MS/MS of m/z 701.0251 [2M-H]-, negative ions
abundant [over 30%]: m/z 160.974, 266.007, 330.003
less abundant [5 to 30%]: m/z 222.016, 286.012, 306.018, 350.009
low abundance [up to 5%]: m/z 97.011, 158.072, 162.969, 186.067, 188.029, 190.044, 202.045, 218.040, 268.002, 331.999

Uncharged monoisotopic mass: 351.0159
Provide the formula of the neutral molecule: C11H11F2N3O4S2
Give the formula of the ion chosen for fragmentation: C22H21F4N6O8S4-
Major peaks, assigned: 350.009 C11H10F2N3O4S2-; 160.974 C5H5O2S2-
Substructure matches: carboxylic acid; sulfonamide; thiophene; pyrazole
Give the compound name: 4-{[3-(difluoromethyl)-5-methyl-1H-pyrazol-4-yl]sulfamoyl}-5-methylthiophene-2-carboxylic acid
Structure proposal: Cc1[nH]nc(C(F)F)c1NS(=O)(=O)c1cc(C(=O)O)sc1C
Instrument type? Bruker timsTOF Pro 2
CE: 40 eV
Collision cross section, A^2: 230.0
